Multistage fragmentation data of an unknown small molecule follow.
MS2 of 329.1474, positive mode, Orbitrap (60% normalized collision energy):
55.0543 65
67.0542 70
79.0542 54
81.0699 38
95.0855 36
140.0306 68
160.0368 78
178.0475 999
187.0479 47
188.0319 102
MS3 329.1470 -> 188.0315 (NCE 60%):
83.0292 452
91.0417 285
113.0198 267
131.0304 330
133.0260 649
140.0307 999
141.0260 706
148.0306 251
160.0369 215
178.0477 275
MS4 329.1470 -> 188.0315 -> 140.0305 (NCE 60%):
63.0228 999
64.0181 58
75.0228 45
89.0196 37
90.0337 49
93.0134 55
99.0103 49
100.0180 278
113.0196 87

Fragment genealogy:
C16H20F3N2O2+ -(C8H15NO)-> C8H5F3NO+ -(CHFO)-> C7H4F2N+
1. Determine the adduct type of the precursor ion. [M+H]+
2. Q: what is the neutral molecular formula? C16H19F3N2O2
3. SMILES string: O=C(Cc1cc(C(F)(F)F)ccn1)N1CC(C2CCOCC2)C1
